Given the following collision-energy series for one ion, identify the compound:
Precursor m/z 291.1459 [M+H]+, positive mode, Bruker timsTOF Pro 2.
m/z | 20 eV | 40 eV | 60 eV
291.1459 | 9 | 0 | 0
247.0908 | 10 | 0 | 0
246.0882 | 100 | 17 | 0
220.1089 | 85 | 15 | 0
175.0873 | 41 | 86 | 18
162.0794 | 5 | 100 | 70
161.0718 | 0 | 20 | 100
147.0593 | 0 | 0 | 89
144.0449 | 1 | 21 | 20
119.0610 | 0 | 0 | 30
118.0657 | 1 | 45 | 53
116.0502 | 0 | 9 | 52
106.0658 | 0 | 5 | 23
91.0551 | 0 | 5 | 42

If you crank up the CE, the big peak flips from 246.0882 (C12H12N3O3+) to 161.0718 (C9H9N2O+).
FORMULA	C14H18N4O3
SMILES	CCNC(=O)NC(=O)CNc1cccc2c1CN(C)C2=O
